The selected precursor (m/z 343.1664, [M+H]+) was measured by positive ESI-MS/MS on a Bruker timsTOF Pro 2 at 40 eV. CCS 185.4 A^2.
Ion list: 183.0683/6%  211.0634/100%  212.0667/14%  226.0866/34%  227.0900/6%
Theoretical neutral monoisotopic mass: 342.1580. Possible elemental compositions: C14H25F3N2O2S (+0.7 ppm), C19H22N2O4 (+3.4 ppm), C15H26F3O3P (+5.7 ppm), C14H31ClN2OS2 (+7.3 ppm); 56 CHNOPSFCl formulas within 10 ppm. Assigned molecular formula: C19H22N2O4. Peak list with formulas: 226.0866 C14H12NO2+; 211.0634 C13H9NO2+; 183.0683 C12H9NO+. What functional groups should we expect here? amide, alcohol, methoxy, aniline nitrogen, benzene ring. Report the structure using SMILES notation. COc1ccccc1Nc1ccccc1C(=O)NCC1(O)CCOC1. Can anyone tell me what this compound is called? N-[(3-hydroxyoxolan-3-yl)methyl]-2-[(2-methoxyphenyl)amino]benzamide.
